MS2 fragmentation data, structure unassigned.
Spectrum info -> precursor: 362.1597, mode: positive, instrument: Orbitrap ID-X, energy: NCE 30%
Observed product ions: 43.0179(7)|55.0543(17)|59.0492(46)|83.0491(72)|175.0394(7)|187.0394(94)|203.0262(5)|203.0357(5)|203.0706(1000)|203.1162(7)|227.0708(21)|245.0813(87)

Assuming [M+NH4]+, subtracting the adduct gives 362.1597 - 18.0338 = 344.1259 Da for the neutral.
Even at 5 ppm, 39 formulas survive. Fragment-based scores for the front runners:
C19H20O6 -0.3 ppm, 99%
C10H22FN4O6P -0.7 ppm, 99%
C9H18F2N6O6 +0.8 ppm, 92%
C11H22ClFN4O5 -1.2 ppm, 93%
C11H23F2N4O2PS +3.3 ppm, 92%
Coverage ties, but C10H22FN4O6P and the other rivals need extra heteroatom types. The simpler C19H20O6 is right (-0.3 ppm; RDBE 10).
Breaking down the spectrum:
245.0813 C14H13O4+, loss of C5H11NO2
203.0706 C12H11O3+, loss of C7H13NO3
187.0394 C11H7O3+, loss of C8H17NO3
83.0491 C5H7O+, loss of C14H17NO5
59.0492 C3H7O+, loss of C16H17NO5
Annotation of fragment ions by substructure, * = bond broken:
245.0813 *C1c2c(ccc3ccc(=O)oc23)OC(C)(C)C1O
203.0706 *c1c(OC(*)(C)C)ccc2ccc(=O)oc12
83.0491 *C(=O)C(C)=CC
59.0492 *OC(*)(C)C
Most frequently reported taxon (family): Apiaceae
Thus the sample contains Qianhucoumarin A (C19H20O6), drawn as CC=C(C)C(=O)OC1c2c(ccc3ccc(=O)oc23)OC(C)(C)C1O.
